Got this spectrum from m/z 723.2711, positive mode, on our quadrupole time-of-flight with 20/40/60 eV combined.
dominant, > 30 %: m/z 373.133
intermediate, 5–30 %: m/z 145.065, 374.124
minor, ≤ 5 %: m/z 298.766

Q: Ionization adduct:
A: [2M+Na]+
Q: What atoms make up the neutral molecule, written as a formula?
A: C16H22N4O3S
Q: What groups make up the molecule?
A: sulfonamide, pyridine, pyrazole
Q: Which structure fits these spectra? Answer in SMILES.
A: CCn1nccc1C1OCCCC1CNS(=O)(=O)c1cccnc1
